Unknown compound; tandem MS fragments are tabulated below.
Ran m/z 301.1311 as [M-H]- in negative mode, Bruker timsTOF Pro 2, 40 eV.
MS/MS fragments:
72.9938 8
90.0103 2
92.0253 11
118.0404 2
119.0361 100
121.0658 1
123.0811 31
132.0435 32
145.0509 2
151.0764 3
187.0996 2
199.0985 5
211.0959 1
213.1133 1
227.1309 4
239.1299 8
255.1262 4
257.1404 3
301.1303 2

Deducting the [M-H]- adduct from the precursor gives 301.1311 + 1.0073 = 302.1384 Da.
10 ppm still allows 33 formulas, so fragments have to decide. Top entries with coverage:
C15H18N4O3 +1.6 ppm, 100%
C12H19FN4O4 -2.2 ppm, 98%
C13H23N2O4P -3.9 ppm, 100%
C14H22O7 +6.0 ppm, 99%
C12H22N4O3S -9.5 ppm, 94%
Rather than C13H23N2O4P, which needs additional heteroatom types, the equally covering C15H18N4O3 is selected (+1.6 ppm, RDBE 9).
Reading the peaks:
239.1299 C14H15N4-, loss of CH2O3
199.0985 C11H11N4-, loss of C4H6O3
132.0435 C8H6NO-, loss of C7H11N3O2
123.0811 C8H11O-, loss of C7H6N4O2
119.0361 C5H3N4-, loss of C10H14O3
92.0253 C4H2N3-, loss of C11H15NO3
72.9938 C2HO3-, loss of C13H16N4
Fragmentation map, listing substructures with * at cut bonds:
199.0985 *C(*)C1CCN(c2ncncc2C#N)CC1
119.0361 *N(*)c1ncncc1C#N
72.9938 *OC(*)C(=O)O
Which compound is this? (2R,5S)-5-[1-(5-cyanopyrimidin-4-yl)piperidin-4-yl]oxolane-2-carboxylic acid, C15H18N4O3, SMILES N#Cc1cncnc1N1CCC(C2CCC(C(=O)O)O2)CC1.
